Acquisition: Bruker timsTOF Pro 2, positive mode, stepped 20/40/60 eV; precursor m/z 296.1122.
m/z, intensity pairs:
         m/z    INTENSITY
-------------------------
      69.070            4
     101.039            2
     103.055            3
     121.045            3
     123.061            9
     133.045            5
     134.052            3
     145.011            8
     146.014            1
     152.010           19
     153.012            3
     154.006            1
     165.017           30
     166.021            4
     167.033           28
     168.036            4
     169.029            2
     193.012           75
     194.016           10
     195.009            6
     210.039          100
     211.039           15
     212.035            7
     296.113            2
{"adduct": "[M+H]+", "formula": "C15H18FNO2S", "precursor_ion": "C15H19FNO2S+", "fragments": "210.039 C10H9FNOS+; 193.012 C10H6FOS+; 165.017 C9H6FS+", "groups": "amide, alcohol, benzene ring, thiophene, aryl fluoride", "smiles": "Cc1c(C(=O)NC(C)(C)CCO)sc2cccc(F)c12"}
